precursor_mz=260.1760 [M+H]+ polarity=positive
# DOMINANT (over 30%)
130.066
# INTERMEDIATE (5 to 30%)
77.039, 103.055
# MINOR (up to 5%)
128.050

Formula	C15H21N3O
Precursor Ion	C15H22N3O+
Smiles	CN1CCOC(CNCc2cccc3[nH]ccc23)C1
Instrument	Bruker timsTOF Pro 2
Collision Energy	20/40/60 eV combined
Ccs	157.2
